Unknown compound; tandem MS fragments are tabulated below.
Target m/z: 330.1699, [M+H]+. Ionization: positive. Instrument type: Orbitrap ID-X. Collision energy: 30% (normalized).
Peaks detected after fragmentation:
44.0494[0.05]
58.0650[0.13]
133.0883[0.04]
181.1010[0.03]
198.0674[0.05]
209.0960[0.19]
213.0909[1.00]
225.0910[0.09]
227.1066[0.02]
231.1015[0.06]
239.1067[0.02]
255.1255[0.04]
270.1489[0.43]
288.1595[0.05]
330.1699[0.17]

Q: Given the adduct [M+H]+, what is the neutral mass? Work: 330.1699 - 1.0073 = 329.1626 Da.
Got 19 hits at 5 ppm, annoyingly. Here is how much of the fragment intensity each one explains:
C19H23NO4 -0.3 ppm, 100%
C9H21F2N7O4 +1.0 ppm, 98%
C12H20FN7O3 +4.4 ppm, 100%
Equal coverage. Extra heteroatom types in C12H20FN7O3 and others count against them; C19H23NO4 stands (-0.3 ppm, RDBE 9).
MS2 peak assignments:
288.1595 C17H22NO3+, loss of ketene (C2H2O)
270.1489 C17H20NO2+, loss of acetic acid (C2H4O2)
231.1015 C14H15O3+, loss of C5H9NO
225.0910 C15H13O2+, loss of C4H11NO2
213.0909 C14H13O2+, loss of C5H11NO2
209.0960 C15H13O+, loss of C4H11NO3
58.0650 C3H8N+, loss of C16H16O4
The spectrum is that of O-Acetylgalanthamine, C19H23NO4, SMILES c1(OC)ccc2c3c1OC1CC(OC(C)=O)C=CC31CCN(C)C2.
Can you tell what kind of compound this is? Alkaloids and derivatives / Amaryllidaceae alkaloids
